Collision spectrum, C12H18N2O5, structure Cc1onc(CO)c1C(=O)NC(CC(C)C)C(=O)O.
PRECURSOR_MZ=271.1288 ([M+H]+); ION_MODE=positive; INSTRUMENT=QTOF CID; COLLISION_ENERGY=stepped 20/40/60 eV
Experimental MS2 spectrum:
[
(68.0138,7) (C3H2NO+)
(86.0969,100) (C5H12N+)
(110.0239,9) (C5H4NO2+)
(132.1023,48) (C6H14NO2+)
(140.0347,89) (C6H6NO3+)
(207.1136,5) (C11H15N2O2+)
(225.1238,38) (C11H17N2O3+)
(253.1182,10) (C12H17N2O4+)
(271.1287,5) (C12H19N2O5+)
]
CCS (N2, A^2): 160.7
